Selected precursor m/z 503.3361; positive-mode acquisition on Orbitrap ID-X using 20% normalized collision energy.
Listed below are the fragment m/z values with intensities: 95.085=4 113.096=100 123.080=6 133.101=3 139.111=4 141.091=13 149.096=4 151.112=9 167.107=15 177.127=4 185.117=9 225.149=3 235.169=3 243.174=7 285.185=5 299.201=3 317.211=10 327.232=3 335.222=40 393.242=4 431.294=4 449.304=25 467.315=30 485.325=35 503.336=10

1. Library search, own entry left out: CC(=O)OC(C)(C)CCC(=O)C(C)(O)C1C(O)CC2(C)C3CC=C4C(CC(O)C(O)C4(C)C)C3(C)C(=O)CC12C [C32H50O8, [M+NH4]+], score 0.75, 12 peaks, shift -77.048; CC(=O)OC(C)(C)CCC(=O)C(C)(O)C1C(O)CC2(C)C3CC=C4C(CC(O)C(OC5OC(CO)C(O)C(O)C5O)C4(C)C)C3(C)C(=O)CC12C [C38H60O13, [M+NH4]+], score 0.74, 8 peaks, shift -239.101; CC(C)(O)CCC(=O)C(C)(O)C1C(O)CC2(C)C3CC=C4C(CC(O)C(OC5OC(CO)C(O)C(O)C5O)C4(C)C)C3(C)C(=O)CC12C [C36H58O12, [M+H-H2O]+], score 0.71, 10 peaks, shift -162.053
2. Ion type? [M+H-H2O]+
3. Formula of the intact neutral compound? C30H48O7
4. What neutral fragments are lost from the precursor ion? H2O (water) to 485.325
5. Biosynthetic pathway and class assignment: Terpenoids; Triterpenoids; Cucurbitane triterpenoids
6. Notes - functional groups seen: ketone; alcohol; steroid-type tetracycle
7. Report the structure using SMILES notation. CC(C)(O)CCC(=O)C(C)(O)C1C(O)CC2(C)C3CC=C4C(CC(O)C(O)C4(C)C)C3(C)C(=O)CC12C
8. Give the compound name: Cucurbitacin IIb
9. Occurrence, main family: Cucurbitaceae
